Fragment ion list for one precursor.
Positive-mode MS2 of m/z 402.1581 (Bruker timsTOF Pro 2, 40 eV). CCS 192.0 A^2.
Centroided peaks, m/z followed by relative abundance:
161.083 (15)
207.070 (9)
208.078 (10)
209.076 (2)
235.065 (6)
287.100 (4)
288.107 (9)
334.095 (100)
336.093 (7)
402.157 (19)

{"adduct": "[M+H]+", "formula": "C17H22F3N5OS", "smiles": "CSc1nc2nc(C)c(CC(=O)N(CC(F)(F)F)C(C)C3CC3)c(C)n2n1"}
